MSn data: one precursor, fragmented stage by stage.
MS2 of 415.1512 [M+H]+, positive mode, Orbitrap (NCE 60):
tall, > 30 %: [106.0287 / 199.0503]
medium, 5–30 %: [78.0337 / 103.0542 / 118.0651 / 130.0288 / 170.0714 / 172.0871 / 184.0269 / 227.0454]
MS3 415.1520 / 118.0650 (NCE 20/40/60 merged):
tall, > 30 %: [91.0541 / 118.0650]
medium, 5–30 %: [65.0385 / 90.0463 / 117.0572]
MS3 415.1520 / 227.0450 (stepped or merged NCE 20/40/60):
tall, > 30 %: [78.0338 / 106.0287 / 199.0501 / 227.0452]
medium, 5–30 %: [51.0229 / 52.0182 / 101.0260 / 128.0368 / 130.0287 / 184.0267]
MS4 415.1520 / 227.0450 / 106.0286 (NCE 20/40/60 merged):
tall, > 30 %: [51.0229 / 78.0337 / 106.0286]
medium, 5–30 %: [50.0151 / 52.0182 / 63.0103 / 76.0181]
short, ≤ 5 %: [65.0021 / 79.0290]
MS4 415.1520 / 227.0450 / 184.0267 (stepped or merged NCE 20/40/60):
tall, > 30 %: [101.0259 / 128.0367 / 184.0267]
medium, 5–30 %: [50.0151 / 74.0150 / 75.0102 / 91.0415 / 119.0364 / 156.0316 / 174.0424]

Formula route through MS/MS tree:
C22H19N6O3+, minus C14H11N5O3 gives C8H8N+
C22H19N6O3+, minus C10H12N4 gives C12H7N2O3+, minus C2H3O gives C10H4N2O2+
1. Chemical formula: C22H18N6O3
2. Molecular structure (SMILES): C(c1ccccc1CNC(=O)c1cc(-c2ccco2)nc2onc(C)c12)n1cncn1
